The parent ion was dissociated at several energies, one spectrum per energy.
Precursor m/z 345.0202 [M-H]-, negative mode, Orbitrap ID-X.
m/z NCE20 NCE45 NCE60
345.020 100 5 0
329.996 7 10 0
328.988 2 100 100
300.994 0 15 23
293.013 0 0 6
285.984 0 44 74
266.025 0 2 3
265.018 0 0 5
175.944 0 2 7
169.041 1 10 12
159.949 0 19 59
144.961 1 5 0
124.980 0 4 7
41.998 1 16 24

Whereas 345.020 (C17H11Cl2N2O2-) is the most intense fragment under gentle conditions, 328.988 (C16H7Cl2N2O2-) prevails under harsh ones.
Q: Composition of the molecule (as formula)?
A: C17H12Cl2N2O2
Q: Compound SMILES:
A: c12cccnc1cccc2NC(=O)c1cc(Cl)c(OC)c(Cl)c1
